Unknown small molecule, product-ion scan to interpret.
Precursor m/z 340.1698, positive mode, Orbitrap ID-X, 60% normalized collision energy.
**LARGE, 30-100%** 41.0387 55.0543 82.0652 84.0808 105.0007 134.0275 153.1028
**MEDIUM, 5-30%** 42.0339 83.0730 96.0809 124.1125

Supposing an [M+H]+ ion, M works out to 340.1698 - 1.0073 = 339.1625 Da.
21 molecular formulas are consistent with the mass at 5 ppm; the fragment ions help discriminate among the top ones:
C13H26FN3O4S -0.8 ppm, 100%
C14H30NO4PS -2.3 ppm, 90%
C16H25N3O3S +2.5 ppm, 100%
Rather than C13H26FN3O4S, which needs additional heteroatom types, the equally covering C16H25N3O3S is selected (+2.5 ppm, RDBE 6).
Fragments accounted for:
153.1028 C8H13N2O+, loss of C8H13NO2S
134.0275 C4H8NO2S+, loss of C12H18N2O
105.0007 C3H5O2S+, loss of C13H21N3O
84.0808 C5H10N+, loss of C11H16N2O3S
82.0652 C5H8N+, loss of C11H18N2O3S
55.0543 C4H7+, loss of C12H19N3O3S
41.0387 C3H5+, loss of C13H21N3O3S
Fragments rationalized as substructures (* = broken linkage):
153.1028 *Oc1ccc(C(C)(C)C)nn1
105.0007 *S(=O)(=O)C1CC1
84.0808 *CC1CCN(*)C1
82.0652 *CC1CCN(*)C1
Answer: C16H25N3O3S, CC(C)(C)c1ccc(OCC2CCN(S(=O)(=O)C3CC3)C2)nn1
